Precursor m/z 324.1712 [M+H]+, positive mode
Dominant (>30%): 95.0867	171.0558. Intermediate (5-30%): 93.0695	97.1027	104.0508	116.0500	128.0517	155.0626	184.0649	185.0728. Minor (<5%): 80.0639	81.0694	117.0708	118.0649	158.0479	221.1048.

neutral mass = 323.1634
formula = C19H21N3O2
smiles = CC1CCC(NC(=O)Cn2cc(C#N)c(=O)c3ccccc32)CC1
instrument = Bruker timsTOF Pro 2
collision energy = 60 eV
ccs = 185.7
